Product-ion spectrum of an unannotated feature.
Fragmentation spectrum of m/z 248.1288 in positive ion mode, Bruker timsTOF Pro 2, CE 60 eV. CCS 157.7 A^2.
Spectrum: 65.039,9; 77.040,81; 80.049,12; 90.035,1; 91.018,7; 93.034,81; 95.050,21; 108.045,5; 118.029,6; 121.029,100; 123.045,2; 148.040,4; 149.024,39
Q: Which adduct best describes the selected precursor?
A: [M+H]+
Q: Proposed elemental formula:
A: C14H17NO3
Q: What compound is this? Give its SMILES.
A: CC1CCCC1NC(=O)c1ccc2c(c1)OCO2
